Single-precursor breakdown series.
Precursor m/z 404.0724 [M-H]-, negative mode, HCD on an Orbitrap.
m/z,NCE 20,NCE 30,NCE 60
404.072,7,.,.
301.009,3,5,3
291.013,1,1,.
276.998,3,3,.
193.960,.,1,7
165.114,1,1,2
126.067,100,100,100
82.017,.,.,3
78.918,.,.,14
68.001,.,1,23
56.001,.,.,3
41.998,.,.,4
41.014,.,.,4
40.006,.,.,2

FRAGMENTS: 78.918 Br-; 68.001 C2N2O-
FORMULA: C17H20BrN5O2
SMILES: CN(C)Cc1nc(C(C)(C)NC(=O)c2cc3ccc(Br)cc3[nH]2)no1
